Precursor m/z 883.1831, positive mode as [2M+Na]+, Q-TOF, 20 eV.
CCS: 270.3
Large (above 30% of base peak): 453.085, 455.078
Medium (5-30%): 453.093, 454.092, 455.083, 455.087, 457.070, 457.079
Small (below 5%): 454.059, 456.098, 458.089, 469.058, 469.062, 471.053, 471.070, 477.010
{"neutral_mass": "430.0963", "formula": "C21H20Cl2N4O2"}
